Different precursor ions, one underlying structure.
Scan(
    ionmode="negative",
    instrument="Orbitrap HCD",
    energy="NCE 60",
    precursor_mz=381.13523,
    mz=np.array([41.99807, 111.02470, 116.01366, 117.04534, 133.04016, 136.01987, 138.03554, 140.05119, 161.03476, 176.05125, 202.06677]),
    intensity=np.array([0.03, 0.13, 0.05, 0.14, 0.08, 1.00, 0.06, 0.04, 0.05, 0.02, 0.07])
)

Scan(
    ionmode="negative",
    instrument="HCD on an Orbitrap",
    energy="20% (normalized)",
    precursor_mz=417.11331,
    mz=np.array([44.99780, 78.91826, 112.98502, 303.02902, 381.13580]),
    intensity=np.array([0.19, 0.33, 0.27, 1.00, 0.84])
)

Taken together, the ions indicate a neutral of 382.1425 from 381.13523 as [M-H]-, 382.1439 from 417.11331 as [M+Cl]-.
What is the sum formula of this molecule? C20H19FN4O3
Which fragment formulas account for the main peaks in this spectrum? from the [M+Cl]- precursor, 381.13580 C20H18FN4O3-
Putative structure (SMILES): O=C(NCC(=O)N1CCC(c2noc3cc(F)ccc23)CC1)c1cccnc1
